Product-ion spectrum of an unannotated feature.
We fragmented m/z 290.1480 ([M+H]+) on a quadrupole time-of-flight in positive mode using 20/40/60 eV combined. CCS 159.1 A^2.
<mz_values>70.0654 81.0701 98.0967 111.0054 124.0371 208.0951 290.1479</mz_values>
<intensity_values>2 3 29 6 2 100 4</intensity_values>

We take [M+H]+, so the intact neutral weighs 290.1480 - 1.0073 = 289.1407 Da.
Taking C13H18F3N3O from the 20 candidates at 10 ppm (+1.8 ppm error, RDBE 5).
My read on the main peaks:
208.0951 C9H13F3NO+, loss of C4H6N2
111.0054 C3H2F3O+, loss of C10H17N3
98.0967 C6H12N+, loss of C7H7F3N2O
81.0701 C6H9+, loss of C7H10F3N3O
Likely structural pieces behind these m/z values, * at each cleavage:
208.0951 *CC1CCCCN1C(=O)CC(F)(F)F
111.0054 *C(=O)CC(F)(F)F
98.0967 *CC1CCCCN1*
Best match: Cc1cnn(CC2CCCCN2C(=O)CC(F)(F)F)c1 [C13H18F3N3O]
